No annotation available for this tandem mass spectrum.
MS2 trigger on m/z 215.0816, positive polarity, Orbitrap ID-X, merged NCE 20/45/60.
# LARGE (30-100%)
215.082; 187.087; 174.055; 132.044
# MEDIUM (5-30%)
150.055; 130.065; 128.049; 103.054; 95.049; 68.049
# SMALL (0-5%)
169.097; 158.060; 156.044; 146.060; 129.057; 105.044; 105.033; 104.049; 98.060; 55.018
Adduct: [M+H-H2O]+
Neutral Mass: 232.0848
Neutral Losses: CO (carbon monoxide) to 187.087
Formula: C12H12N2O3
Groups: carboxylic acid; benzene ring; pyrimidine
Smiles: Cn1c(CCC(=O)O)nc2ccccc2c1=O
Name: 3-(3-methyl-4-oxo-3,4-dihydroquinazolin-2-yl)propanoic acid
